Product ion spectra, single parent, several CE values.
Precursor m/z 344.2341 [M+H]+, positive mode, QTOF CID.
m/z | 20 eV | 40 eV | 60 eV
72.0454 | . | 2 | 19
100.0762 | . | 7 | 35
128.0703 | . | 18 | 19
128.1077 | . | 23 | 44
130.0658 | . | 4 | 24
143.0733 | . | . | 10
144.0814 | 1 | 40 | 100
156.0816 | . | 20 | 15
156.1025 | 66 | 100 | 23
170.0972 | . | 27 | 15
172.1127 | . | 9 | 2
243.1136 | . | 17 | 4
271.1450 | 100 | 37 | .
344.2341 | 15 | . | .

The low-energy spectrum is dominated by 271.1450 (C16H19N2O2+), the high-energy spectrum by 144.0814 (C10H10N+).
Question: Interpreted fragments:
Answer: 271.1450 C16H19N2O2+; 243.1136 C14H15N2O2+; 170.0972 C12H12N+; 156.1025 C8H14NO2+; 156.0816 C11H10N+; 144.0814 C10H10N+; 143.0733 C10H9N+; 130.0658 C9H8N+
Question: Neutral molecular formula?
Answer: C20H29N3O2
Question: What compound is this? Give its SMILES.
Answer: CCN(CC)C(=O)CCC(=O)N1CCCN2c3ccccc3CC2C1
